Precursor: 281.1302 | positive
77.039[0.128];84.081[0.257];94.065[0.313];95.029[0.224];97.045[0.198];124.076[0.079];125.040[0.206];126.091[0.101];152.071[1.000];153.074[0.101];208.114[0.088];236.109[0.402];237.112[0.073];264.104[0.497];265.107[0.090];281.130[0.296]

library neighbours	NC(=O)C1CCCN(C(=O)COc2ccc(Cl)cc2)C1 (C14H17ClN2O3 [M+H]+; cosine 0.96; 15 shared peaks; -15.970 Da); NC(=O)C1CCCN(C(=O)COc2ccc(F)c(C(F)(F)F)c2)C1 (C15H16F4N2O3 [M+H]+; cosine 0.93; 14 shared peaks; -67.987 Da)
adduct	[M+H]+
neutral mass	280.1223
formula	C14H17FN2O3
precursor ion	C14H18FN2O3+
diagnostic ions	84.081 = tetrahydropyridinium (piperidine type), 77.039 = phenyl
groups	amide, benzene ring, piperidine, aryl fluoride
smiles	NC(=O)C1CCCN(C(=O)COc2ccccc2F)C1
name	1-[2-(2-fluorophenoxy)acetyl]piperidine-3-carboxamide
instrument	Bruker timsTOF Pro 2
collision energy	stepped 20/40/60 eV
ccs	160.8
